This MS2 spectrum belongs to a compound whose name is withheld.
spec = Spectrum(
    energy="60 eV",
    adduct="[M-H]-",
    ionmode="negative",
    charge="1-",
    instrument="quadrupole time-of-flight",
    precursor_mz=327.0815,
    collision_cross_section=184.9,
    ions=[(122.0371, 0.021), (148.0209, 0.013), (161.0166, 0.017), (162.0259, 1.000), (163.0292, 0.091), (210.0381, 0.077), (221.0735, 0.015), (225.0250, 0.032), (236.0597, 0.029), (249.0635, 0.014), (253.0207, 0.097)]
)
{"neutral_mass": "328.0882", "precursor_ion": "C17H15N2O3S-", "fragments": "162.0259 C8H6N2S-", "formula": "C17H16N2O3S", "rdbe": "11", "groups": "amide, methoxy, benzene ring, thiazole", "smiles": "c1c(OC)cc(C(=O)Nc2nc3ccc(C)cc3s2)cc1OC"}
